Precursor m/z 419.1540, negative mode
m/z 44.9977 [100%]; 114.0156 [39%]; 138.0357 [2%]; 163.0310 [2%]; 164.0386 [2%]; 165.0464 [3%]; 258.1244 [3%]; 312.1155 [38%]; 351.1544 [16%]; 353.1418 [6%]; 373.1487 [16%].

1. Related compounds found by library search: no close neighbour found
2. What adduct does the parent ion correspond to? [M+HCOO]-
3. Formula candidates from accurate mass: C14H32ClN2O3PS (-0.5 ppm), C15H32Cl2N2O2S (-1.0 ppm), C19H20F2N4O2 (+1.0 ppm), C19H28F2OS2 (+2.2 ppm), C18H24F2O6 (+4.5 ppm); 48 CHNOPSFCl formulas within 5 ppm
4. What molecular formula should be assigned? C19H20F2N4O2
5. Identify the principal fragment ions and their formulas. 373.1487 C19H19F2N4O2-, 353.1418 C19H18FN4O2-, 114.0156 C5H2F2N-
6. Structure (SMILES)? O=c1cccc2n1CC1CC2CN(C(=O)NC(C)c2c(F)cncc2F)C1
7. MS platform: Orbitrap ID-X
8. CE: NCE 20
